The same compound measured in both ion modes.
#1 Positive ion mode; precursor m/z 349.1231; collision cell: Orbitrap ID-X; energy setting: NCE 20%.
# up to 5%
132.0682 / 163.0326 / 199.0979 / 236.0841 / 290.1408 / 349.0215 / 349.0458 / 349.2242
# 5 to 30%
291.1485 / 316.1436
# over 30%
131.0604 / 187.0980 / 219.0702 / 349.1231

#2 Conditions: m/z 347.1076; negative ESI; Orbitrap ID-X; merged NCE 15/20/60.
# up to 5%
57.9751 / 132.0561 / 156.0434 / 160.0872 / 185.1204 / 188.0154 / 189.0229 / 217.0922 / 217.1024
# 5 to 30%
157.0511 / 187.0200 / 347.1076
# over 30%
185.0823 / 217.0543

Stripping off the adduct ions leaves 348.1158 from 349.1231 as [M+H]+; 348.1149 from 347.1076 as [M-H]-.
{"formula": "C18H16N6S", "fragments": "from the [M-H]- precursor, 217.0543 C10H9N4S-; 187.0200 C9H5N3S-; 185.0823 C10H9N4-; 157.0511 C8H5N4-; 156.0434 C8H4N4-", "smiles": "CCn1c2ccccc2n2c(SCc3nc4ccccc4[nH]3)nnc12"}
